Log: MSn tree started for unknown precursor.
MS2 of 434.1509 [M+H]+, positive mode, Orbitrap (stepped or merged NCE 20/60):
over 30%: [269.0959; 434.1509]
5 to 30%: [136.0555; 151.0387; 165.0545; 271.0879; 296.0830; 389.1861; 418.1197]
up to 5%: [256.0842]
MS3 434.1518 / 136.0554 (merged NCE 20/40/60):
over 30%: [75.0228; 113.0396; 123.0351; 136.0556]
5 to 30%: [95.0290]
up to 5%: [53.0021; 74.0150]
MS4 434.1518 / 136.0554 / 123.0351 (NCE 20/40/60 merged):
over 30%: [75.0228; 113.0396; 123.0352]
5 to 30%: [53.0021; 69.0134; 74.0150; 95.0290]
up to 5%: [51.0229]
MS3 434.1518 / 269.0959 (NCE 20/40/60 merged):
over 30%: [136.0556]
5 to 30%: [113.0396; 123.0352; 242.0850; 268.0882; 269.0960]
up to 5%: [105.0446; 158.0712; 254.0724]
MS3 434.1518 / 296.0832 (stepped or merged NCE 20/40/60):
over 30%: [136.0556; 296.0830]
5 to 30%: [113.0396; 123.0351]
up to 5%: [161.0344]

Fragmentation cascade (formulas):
C24H21FN3O4+, minus C8H10O2 gives C16H11FN3O2+
Q: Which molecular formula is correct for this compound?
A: C24H20FN3O4
Q: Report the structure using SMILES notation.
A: COc1ccc(C(=O)Nc2ccc3nc(C)n(-c4ccc(F)cc4)c(=O)c3c2)c(OC)c1
